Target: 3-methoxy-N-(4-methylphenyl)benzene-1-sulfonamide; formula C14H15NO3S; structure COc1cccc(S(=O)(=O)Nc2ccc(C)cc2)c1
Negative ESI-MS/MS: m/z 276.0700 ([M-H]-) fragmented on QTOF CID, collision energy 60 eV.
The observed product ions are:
Big peaks, > 30 %: [196.0762 195.0683 106.0667 [C7H8N-] 92.0272 [C6H4O-]]
Mid-size peaks, 5–30 %: [181.0532 168.0816 167.0720 105.0588 [C7H7N-] 104.0499 [C7H6N-] 93.0358 [C6H5O-]]
Small peaks, ≤ 5 %: [194.0629 166.0697 109.0292 63.9623 [O2S-]]
CCS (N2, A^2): 163.6
